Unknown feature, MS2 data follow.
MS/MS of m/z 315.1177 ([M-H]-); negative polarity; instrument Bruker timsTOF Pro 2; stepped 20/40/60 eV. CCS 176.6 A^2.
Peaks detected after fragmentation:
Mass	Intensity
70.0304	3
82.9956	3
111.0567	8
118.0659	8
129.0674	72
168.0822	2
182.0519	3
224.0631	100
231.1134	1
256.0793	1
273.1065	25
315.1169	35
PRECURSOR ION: C17H19N2O2S-
FORMULA: C17H20N2O2S
SMILES: CC(=O)NCCC(=O)NC(Cc1ccccc1)c1cccs1
